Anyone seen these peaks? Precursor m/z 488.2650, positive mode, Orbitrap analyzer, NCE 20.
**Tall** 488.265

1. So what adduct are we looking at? [M+H]+
2. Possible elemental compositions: C28H33N5O3 (-1.3 ppm), C28H36ClF2N3 (+2.3 ppm), C25H42FNO3S2 (-2.6 ppm); 68 CHNOPSFCl formulas within 5 ppm
3. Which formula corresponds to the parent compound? C28H33N5O3
